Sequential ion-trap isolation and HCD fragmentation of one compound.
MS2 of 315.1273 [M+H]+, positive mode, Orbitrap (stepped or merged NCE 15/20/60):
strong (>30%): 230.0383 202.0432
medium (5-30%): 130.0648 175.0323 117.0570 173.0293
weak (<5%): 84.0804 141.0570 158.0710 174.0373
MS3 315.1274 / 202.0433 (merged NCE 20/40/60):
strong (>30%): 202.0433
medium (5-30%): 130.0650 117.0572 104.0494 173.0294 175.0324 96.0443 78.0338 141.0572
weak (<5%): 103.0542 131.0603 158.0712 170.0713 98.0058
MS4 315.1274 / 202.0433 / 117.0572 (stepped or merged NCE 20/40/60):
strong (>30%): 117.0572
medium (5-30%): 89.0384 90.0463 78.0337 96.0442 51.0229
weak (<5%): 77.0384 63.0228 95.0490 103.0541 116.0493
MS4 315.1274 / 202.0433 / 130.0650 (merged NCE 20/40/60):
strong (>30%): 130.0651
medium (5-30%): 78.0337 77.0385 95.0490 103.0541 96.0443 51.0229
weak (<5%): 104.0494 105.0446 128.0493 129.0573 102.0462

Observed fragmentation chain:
C16H19N4OS+, minus C6H11NO gives C10H8N3S+
formula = C16H18N4OS
smiles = C1CCCCN1C(=O)CSc1ccc(-c2ccccn2)nn1
